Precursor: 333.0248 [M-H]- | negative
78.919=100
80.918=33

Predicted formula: C15H15BrN2O2. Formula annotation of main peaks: 78.919 Br-. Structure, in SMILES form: Cc1cc(=O)n(C)cc1NC(=O)Cc1ccccc1Br. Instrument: Bruker timsTOF Pro 2. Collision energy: 60 eV. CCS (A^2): 173.0.
